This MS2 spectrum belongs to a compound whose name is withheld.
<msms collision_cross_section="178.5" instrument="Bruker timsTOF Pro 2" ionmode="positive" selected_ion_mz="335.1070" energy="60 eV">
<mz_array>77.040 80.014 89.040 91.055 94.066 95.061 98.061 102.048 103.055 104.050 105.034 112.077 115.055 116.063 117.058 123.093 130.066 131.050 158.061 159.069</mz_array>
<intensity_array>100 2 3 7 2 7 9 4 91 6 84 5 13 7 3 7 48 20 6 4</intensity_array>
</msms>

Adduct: [M+H]+
Formula: C16H18N2O4S
Smiles: CC(C(=O)NC1CC1)S(=O)(=O)Cc1cc(-c2ccccc2)on1
